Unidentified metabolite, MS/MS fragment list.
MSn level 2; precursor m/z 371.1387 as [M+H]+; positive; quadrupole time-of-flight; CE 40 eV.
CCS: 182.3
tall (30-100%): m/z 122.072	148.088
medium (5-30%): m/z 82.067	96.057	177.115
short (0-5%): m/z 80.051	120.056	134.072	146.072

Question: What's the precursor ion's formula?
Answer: C18H20ClN6O+
Question: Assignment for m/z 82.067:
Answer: C5H8N+
Question: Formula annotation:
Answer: C18H19ClN6O
Question: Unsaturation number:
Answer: 12
Question: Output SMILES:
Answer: Clc1ccc(-c2noc(CCN3CCN(c4cccnn4)CC3)n2)cc1
